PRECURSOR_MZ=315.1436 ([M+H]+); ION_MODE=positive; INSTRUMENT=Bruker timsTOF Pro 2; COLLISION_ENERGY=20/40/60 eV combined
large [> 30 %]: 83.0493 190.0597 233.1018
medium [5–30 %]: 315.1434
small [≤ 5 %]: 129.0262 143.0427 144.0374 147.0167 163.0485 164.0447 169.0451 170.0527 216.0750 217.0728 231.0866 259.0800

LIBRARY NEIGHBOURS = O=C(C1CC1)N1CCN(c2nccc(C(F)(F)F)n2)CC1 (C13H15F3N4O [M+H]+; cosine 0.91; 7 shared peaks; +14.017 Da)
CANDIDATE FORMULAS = C14H17F3N4O (+2.8 ppm), C12H23FO8 (-4.4 ppm), C17H16F2N4 (+6.4 ppm); 41 CHNOPSFCl formulas within 10 ppm
FORMULA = C14H17F3N4O
GROUPS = amide, piperazine, pyrimidine, trifluoromethyl
SMILES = CC1CC1C(=O)N1CCN(c2nccc(C(F)(F)F)n2)CC1
